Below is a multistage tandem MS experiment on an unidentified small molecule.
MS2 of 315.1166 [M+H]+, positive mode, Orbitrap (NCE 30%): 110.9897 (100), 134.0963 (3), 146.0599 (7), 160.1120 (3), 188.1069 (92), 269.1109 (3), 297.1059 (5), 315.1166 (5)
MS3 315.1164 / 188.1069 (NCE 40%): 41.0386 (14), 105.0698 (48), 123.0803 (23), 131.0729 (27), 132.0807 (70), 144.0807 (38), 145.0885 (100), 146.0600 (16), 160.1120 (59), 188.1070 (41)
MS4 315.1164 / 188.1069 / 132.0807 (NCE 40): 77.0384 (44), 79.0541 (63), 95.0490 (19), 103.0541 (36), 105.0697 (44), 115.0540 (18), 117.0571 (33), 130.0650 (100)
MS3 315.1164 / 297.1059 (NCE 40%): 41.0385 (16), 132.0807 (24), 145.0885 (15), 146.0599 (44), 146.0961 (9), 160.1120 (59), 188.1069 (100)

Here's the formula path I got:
C17H19N2O2S+, minus C5H5NOS gives C12H14NO+, minus C3H4O gives C9H10N+
C17H19N2O2S+, minus H2O gives C17H17N2OS+
FORMULA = C17H18N2O2S
SMILES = Cc1cc(C)cc(N2CCC(NC(=O)c3cccs3)C2=O)c1
